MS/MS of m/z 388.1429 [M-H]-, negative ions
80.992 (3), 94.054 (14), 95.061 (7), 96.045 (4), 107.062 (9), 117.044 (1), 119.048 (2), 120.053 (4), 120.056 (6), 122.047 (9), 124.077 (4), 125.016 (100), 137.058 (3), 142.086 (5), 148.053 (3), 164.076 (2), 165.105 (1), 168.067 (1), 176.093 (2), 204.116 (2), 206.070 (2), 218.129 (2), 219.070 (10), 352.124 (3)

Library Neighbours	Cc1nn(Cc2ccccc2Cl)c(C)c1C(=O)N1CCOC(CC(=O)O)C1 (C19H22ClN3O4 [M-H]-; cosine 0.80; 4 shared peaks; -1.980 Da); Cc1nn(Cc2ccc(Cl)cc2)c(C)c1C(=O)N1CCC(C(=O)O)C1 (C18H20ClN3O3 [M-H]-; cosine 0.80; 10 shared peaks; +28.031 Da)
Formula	C20H24ClN3O3
Smiles	Cc1nn(Cc2ccccc2Cl)c(C)c1C(=O)NC1CCC(C(=O)O)CC1
Instrument	Bruker timsTOF Pro 2
Collision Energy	60 eV
Ccs	191.6
